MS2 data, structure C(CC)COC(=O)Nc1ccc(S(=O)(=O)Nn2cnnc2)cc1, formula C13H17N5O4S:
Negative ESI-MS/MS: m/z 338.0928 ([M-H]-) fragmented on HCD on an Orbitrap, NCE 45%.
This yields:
high at m/z 264.0177, 238.0386, 181.9902, 156.0111.
mid at m/z 256.0626, 192.1015, 118.0290, 92.0497, 68.0247.
